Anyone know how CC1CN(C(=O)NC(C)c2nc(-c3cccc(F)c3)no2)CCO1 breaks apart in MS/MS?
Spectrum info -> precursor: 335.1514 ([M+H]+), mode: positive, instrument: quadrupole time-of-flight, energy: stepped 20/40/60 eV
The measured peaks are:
70.0292 | 338; 102.0919 | 435; 118.0406 | 79; 128.0710 | 1000; 146.0356 | 641; 163.0304 | 142; 234.0683 | 106; 335.1526 | 69
